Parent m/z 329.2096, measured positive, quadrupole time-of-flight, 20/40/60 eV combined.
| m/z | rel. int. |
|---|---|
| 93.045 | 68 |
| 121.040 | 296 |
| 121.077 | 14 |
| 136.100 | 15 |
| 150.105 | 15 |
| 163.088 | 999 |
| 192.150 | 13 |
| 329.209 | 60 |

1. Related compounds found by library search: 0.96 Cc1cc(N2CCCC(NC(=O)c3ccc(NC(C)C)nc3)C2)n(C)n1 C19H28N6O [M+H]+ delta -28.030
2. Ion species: [M+H]+
3. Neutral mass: 328.2012
4. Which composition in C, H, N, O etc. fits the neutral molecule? C17H24N6O
5. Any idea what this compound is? N-(propan-2-yl)-5-{4-[(1H-1,2,3-triazol-1-yl)methyl]piperidine-1-carbonyl}pyridin-2-amine
6. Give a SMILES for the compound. CC(C)Nc1ccc(C(=O)N2CCC(Cn3ccnn3)CC2)cn1
